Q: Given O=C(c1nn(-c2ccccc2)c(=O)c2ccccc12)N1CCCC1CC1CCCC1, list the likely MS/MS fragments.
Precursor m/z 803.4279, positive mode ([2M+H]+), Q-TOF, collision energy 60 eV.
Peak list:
95.086/4;
98.061/2;
180.139/7;
221.071/8;
249.067/100;
266.093/12;
278.093/15;
384.206/2;
402.218/87
CCS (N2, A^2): 279.1
